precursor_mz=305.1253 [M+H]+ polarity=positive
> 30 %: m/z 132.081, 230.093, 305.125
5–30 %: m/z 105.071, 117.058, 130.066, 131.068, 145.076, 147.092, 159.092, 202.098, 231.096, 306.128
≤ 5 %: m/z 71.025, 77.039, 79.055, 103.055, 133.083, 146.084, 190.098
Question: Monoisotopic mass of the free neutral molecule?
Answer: 304.1172
Question: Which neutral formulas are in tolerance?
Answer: C17H15F3N2 (-2.3 ppm), C14H16N4O4 (+2.9 ppm), C12H18F2N4OS (+3.6 ppm), C10H22ClFN2O5 (-6.9 ppm); 41 CHNOPSFCl formulas within 10 ppm
Question: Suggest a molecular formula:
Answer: C14H16N4O4
Question: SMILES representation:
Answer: Cc1ccc(C)c(-n2cnc(=O)n2CC(=O)NCC(=O)O)c1
Question: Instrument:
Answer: Bruker timsTOF Pro 2
Question: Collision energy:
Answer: 20/40/60 eV combined
Question: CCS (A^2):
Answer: 177.1
